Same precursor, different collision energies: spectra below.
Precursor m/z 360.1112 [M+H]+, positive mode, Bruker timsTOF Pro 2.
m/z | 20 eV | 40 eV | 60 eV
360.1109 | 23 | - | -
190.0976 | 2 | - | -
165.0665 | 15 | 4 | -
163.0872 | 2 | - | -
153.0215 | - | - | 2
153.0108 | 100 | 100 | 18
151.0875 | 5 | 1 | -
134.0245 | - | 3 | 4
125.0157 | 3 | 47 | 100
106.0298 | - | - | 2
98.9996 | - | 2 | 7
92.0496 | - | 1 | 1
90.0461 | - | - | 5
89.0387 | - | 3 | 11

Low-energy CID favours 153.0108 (C8H6ClO+), whereas high-energy CID favours 125.0157 (C7H6Cl+).
Major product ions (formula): 165.0665 C8H9N2O2+; 153.0108 C8H6ClO+; 125.0157 C7H6Cl+; 89.0387 C7H5+. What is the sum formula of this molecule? C18H18ClN3O3. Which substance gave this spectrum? 5-[2-(5-chloro-2-methylbenzoyl)-2-azabicyclo[2.1.1]hexan-5-yl]-N-methyl-1,3-oxazole-4-carboxamide. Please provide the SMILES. CNC(=O)c1ncoc1C1C2CC1N(C(=O)c1cc(Cl)ccc1C)C2.
